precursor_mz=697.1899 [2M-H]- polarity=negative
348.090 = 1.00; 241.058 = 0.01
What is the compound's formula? C17H19NO5S. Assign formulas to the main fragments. 348.090 C17H18NO5S-. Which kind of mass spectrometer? Bruker timsTOF Pro 2. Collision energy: 20 eV. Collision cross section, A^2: 245.6.
